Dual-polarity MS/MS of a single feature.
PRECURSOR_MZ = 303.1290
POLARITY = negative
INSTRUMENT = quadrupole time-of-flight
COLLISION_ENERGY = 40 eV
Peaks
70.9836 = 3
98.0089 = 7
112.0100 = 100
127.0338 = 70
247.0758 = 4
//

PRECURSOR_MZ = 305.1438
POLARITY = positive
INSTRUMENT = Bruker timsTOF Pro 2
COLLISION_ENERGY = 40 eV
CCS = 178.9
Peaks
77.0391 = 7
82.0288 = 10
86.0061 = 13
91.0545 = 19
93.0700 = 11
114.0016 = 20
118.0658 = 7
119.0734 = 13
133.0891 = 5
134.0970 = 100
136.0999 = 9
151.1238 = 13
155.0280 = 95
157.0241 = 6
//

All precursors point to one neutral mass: 304.1363 from 303.1290 as [M-H]-; 304.1365 from 305.1438 as [M+H]+.
Which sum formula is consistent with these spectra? C15H20N4OS. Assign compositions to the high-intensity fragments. from the [M+H]+ precursor, 155.0280 C6H7N2OS+, 151.1238 C9H15N2+, 134.0970 C9H12N+, 119.0734 C8H9N+, 91.0545 C7H7+. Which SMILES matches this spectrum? CNc1snc(C)c1C(=O)NCc1cccc(N(C)C)c1.
